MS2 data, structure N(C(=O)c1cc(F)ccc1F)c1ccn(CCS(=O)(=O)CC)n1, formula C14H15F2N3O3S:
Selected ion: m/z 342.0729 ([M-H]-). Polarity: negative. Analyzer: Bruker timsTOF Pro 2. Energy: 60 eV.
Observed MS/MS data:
Peak m/z:
93.0149; 108.0206; 113.0219; 202.0409
norm. int.:
37.9; 100.0; 17.3; 2.7
Collision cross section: 176.9
